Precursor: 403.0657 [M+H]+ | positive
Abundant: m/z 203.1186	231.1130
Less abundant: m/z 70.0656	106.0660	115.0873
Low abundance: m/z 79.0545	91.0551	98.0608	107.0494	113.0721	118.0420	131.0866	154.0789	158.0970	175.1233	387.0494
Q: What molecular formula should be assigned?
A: C19H19BrN2O3
Q: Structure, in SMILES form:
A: O=C1NCCCC1NC(=O)C(Oc1ccc(Br)cc1)c1ccccc1
Q: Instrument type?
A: Bruker timsTOF Pro 2
Q: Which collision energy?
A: 20/40/60 eV combined
Q: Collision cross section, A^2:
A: 192.9
